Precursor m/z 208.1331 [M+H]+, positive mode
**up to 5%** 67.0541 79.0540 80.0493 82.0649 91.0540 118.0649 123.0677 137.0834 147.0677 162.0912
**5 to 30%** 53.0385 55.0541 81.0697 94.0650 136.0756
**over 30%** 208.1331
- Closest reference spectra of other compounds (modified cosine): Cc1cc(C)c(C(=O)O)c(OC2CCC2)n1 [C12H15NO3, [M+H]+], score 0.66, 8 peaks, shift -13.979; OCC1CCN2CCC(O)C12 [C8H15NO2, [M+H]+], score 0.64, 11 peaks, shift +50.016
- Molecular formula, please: C12H17NO2
- Top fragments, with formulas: 162.0912 C10H12NO+, 136.0756 C8H10NO+, 123.0677 C7H9NO+, 94.0650 C6H8N+, 81.0697 C6H9+, 80.0493 C5H6N+, 55.0541 C4H7+, 53.0385 C4H5+
- Degree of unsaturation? 5
- Exam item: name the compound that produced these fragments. Ciclopirox
- Structure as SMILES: Cc1cc(C2CCCCC2)n(O)c(=O)c1
- Which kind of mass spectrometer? Orbitrap ID-X
- Collision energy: stepped or merged NCE 20/45/60
